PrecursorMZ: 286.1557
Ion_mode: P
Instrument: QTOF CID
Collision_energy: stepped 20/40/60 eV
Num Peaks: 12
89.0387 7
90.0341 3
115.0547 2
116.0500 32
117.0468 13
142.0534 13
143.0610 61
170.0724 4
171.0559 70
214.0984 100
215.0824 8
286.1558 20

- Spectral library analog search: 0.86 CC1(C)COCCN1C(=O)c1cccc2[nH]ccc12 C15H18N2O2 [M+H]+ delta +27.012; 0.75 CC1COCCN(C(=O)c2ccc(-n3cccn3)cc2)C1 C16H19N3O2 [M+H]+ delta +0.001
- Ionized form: [M+H]+
- Candidate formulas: C9H19N9S (0.0 ppm), C16H19N3O2 (+2.4 ppm), C14H24NO3P (-3.4 ppm), C11H19F4N3O (+7.0 ppm), C11H25FNO4P (-7.4 ppm); 20 CHNOPSFCl formulas within 10 ppm
- Deduce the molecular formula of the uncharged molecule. C16H19N3O2
- Can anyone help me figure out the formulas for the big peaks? 214.0984 C12H12N3O+; 171.0559 C10H7N2O+; 143.0610 C9H7N2+; 142.0534 C9H6N2+; 116.0500 C8H6N+
- Assigned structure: CC1(C)COCCN1C(=O)c1cccc(-n2cccn2)c1
